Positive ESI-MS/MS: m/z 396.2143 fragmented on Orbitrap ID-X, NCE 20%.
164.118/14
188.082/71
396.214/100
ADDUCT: [M+H]+
NEUTRAL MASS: 395.2070
FORMULA: C20H25N7O2
FRAGMENTS: 188.082 C10H10N3O+; 164.118 C9H14N3+
RDBE: 12
GROUPS: amide, lactam, pyridine, pyrazole
SMILES: Cc1cc(N2CCCC(NC(=O)c3cnc4c(cnn4C(C)C)c3)C2=O)n(C)n1
